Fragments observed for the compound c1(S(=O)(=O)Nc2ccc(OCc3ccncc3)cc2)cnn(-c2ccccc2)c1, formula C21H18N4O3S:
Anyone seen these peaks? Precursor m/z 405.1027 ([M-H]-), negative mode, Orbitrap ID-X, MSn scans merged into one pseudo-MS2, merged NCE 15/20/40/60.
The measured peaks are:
40.019|4%
50.003|3%
92.051|24%
116.051|69%
143.061|100%
187.051|3%
207.023|83%
269.060|5%
313.052|94%
337.048|3%
405.103|5%
